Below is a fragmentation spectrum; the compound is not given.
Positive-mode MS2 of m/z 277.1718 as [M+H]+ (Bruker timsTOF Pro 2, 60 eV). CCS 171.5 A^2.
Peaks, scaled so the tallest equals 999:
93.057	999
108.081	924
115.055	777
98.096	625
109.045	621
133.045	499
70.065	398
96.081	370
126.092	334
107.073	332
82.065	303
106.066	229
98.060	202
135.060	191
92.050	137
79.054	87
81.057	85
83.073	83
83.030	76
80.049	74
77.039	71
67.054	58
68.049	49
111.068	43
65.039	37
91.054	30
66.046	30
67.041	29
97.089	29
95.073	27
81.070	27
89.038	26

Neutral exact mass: 276.1638
Q: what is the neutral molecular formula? C16H21FN2O
What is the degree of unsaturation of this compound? 7
Annotated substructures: amide; tertiary amine; benzene ring; piperidine; aryl fluoride
Annotation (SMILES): CN1CCC(C(=O)NC2CC2c2cccc(F)c2)CC1
